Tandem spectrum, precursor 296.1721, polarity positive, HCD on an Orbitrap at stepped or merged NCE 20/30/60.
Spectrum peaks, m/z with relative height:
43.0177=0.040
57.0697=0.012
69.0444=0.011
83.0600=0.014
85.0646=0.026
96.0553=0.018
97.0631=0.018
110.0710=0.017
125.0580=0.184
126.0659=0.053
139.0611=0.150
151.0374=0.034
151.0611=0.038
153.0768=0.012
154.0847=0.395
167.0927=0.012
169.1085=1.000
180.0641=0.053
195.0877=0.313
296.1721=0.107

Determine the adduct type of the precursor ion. [M+H]+
Candidate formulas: C13H21N5O3 (+1.3 ppm), C8H22ClN9O (+4.2 ppm), C11H26N3O4P (-4.3 ppm), C12H26ClN3O3 (-4.9 ppm); 7 CHNOPSFCl formulas within 5 ppm
Neutral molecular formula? C13H21N5O3
Interpreted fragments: 195.0877 C8H11N4O2+; 169.1085 C7H13N4O+; 154.0847 C6H10N4O+
Top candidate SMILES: COc1ncnc(N(C)C)c1NC(=O)NC1(C)CCOC1
